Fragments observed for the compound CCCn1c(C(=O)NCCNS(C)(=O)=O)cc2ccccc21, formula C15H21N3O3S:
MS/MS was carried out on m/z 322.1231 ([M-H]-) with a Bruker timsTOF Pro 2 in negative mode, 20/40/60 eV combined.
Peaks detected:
ABUNDANT [> 30 %] at m/z 93.9974; 116.0513; 322.1237.
LESS ABUNDANT [5–30 %] at m/z 78.9742; 244.1457.
LOW ABUNDANCE [≤ 5 %] at m/z 163.0182; 201.1035.
CCS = 179.6
